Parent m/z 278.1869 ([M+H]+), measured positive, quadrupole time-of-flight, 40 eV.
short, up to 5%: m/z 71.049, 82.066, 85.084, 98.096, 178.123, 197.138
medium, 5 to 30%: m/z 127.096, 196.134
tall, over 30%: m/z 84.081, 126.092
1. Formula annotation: C15H23N3O2
2. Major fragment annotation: 196.134 C11H18NO2+, 126.092 C7H12NO+, 84.081 C5H10N+, 71.049 C4H7O+
3. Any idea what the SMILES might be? Cc1nccn1CC1CCCN1C(=O)CC1(O)CCC1
